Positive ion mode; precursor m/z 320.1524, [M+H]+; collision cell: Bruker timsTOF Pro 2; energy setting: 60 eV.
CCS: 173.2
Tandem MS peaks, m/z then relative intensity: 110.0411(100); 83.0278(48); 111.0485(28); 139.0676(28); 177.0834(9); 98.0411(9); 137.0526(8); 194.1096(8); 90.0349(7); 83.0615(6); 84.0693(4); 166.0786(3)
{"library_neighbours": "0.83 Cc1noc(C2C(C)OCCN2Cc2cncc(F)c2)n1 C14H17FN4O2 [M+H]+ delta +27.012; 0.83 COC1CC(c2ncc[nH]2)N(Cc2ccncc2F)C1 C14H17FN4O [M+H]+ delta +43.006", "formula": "C15H18FN5O2", "smiles": "CC(=O)NC1(c2nc(C)no2)CCN(Cc2ccncc2F)C1"}
